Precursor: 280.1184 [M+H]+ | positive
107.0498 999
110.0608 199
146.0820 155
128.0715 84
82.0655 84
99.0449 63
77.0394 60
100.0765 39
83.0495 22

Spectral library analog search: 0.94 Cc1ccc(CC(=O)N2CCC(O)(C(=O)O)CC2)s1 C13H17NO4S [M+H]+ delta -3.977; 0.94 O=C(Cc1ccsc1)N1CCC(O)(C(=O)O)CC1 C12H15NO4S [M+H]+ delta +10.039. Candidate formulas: C15H21NS2 (-1.5 ppm), C14H17NO5 (+1.6 ppm), C12H22FNOS2 (-5.6 ppm), C12H14FN5O2 (-7.3 ppm); 17 CHNOPSFCl formulas within 10 ppm. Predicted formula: C14H17NO5. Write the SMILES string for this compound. O=C(Cc1ccc(O)cc1)N1CCC(O)(C(=O)O)CC1. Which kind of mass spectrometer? Bruker timsTOF Pro 2. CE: 40 eV.
